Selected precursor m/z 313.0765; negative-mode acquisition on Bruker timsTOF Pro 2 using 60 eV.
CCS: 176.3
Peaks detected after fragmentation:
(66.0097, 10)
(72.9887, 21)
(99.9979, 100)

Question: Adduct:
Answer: [M-H]-
Question: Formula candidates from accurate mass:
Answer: C15H14N4O2S (+0.1 ppm), C14H18O6S (+4.4 ppm), C14H19ClN2O2S (-5.7 ppm), C22H15Cl (-7.8 ppm), C12H15ClF4N2O (+9.1 ppm); 62 CHNOPSFCl formulas within 10 ppm
Question: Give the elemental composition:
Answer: C15H14N4O2S
Question: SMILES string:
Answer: s1cnnc1NC(=O)NCc1c(OC)ccc2ccccc12
